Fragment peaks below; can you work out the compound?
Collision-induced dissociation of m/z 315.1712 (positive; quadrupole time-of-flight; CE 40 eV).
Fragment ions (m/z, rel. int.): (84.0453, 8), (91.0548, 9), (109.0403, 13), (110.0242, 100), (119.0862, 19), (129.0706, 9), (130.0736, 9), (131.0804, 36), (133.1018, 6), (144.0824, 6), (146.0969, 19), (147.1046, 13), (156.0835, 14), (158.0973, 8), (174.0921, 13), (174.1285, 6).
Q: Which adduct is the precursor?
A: [M+H]+
Q: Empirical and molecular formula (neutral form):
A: C18H22N2O3
Q: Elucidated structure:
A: Cc1ccc(C)c(C2CN(C(=O)c3cc(C)on3)C(C)CO2)c1
